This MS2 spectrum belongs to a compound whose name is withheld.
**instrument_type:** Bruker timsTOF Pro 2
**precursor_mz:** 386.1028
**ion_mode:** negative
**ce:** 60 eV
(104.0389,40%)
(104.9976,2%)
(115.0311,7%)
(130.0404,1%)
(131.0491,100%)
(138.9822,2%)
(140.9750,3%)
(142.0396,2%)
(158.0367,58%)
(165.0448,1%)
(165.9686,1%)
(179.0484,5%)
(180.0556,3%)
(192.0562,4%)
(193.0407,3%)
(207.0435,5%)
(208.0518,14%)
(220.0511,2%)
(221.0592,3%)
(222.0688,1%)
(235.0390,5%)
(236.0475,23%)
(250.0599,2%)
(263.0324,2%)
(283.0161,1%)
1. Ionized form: [M-H]-
2. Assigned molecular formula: C18H18ClN5O3
3. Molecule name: 3-chloro-5-methoxy-4-(propan-2-yloxy)-N-[3-(1H-1,2,3,4-tetrazol-1-yl)phenyl]benzamide
4. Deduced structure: Clc1cc(C(=O)Nc2cccc(-n3cnnn3)c2)cc(OC)c1OC(C)C
